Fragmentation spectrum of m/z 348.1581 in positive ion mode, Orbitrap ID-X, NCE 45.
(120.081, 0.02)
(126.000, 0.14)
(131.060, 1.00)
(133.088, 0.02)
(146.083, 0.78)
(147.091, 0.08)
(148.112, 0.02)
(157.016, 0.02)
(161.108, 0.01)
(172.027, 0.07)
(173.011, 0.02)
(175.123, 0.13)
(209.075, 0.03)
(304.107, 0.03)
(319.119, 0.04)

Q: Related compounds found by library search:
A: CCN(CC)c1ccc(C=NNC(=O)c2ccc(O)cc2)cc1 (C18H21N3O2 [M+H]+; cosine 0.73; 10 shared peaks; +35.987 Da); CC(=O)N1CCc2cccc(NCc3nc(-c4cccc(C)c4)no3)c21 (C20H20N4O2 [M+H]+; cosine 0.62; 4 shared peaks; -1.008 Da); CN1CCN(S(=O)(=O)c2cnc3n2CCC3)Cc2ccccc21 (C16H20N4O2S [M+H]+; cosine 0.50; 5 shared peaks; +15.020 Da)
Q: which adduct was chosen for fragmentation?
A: [M+H]+
Q: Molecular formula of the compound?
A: C17H22ClN5O
Q: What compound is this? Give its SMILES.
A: CCN(CC)c1ccc(C=NNC(=O)c2c(Cl)c(C)nn2C)cc1
